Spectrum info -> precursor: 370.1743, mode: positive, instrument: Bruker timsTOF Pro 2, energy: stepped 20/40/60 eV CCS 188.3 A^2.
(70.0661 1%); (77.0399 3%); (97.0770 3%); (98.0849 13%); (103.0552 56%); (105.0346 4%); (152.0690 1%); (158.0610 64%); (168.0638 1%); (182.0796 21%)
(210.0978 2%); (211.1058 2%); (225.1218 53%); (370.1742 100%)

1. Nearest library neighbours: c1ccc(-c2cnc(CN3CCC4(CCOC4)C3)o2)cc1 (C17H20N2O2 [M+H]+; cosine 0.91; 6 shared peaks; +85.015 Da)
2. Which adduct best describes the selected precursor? [M+H]+
3. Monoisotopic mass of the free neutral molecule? 369.1664
4. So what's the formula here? C18H22F3N3O2
5. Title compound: 4,4,4-trifluoro-1-{4-[(4-phenyl-1,3-oxazol-2-yl)methyl]piperazin-1-yl}butan-2-ol
6. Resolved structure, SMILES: OC(CN1CCN(Cc2nc(-c3ccccc3)co2)CC1)CC(F)(F)F
